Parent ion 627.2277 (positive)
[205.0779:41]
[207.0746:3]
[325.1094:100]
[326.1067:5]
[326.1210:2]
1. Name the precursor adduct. [2M+Na]+
2. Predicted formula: C15H18N4OS
3. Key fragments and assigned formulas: 325.1094 C15H18N4NaOS+, 205.0779 C9H14N2NaS+
4. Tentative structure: c1(CCNC(=O)Nc2cccnc2)nc2c(s1)CCCC2
5. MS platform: Bruker timsTOF Pro 2
6. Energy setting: 40 eV
7. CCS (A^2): 243.0
